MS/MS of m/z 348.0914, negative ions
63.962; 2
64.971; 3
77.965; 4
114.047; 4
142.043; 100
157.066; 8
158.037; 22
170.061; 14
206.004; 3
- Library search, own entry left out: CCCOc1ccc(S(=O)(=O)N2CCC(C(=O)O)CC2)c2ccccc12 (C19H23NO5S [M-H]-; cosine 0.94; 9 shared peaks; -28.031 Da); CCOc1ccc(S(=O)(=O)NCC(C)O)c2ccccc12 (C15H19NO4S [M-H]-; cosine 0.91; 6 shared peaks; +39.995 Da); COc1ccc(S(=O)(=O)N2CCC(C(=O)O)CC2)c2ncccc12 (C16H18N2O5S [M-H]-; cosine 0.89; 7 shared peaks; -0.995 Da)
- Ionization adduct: [M-H]-
- MONOISOTOPIC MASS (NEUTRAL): 349.0984
- Possible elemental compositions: C17H19NO5S (+0.8 ppm), C19H16N3O2P (+1.9 ppm), C10H17ClFN9S (-3.8 ppm), C14H18ClF2N3O3 (-5.2 ppm); 84 CHNOPSFCl formulas within 10 ppm
- What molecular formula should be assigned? C17H19NO5S
- Give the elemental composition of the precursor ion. C17H18NO5S-
- Identify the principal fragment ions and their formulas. 206.004 C10H6O3S-; 157.066 C11H9O-; 142.043 C10H6O-; 114.047 C9H6-; 77.965 NO2S-
- What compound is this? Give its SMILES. COc1ccc(S(=O)(=O)N2CCC(C(=O)O)CC2)c2ccccc12
- MS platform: Bruker timsTOF Pro 2
- Collision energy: 60 eV
- CCS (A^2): 183.7
